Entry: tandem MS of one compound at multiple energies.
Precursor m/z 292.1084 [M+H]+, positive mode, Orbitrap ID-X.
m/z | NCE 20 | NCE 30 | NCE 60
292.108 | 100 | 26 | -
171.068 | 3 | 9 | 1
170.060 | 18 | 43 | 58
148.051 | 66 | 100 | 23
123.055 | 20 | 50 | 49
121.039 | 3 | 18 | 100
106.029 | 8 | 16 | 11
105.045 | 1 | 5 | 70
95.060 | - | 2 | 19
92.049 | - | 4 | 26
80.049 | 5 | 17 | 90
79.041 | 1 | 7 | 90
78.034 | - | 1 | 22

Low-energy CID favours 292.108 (C17H14N3O2+), whereas high-energy CID favours 121.039 (C6H5N2O+).
- Can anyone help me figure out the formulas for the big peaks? 170.060 C11H8NO+, 148.051 C7H6N3O+, 123.055 C6H7N2O+, 121.039 C6H5N2O+, 106.029 C6H4NO+, 105.045 C6H5N2+, 95.060 C5H7N2+, 80.049 C5H6N+
- Formula: C17H13N3O2
- Candidate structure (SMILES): c1ccc2c(C=NNC(=O)c3ccncc3)c(O)ccc2c1
